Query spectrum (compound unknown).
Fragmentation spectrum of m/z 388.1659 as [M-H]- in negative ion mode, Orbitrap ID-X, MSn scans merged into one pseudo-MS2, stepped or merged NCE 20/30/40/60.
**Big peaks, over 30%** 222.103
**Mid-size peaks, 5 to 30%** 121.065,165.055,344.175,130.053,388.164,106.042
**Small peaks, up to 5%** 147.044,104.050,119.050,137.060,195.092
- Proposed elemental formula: C23H23N3O3
- In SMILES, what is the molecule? n1c(-c2ccc(NC(=O)C3CC(C)=CCC3C(=O)O)cc2)cn2cccc(C)c12
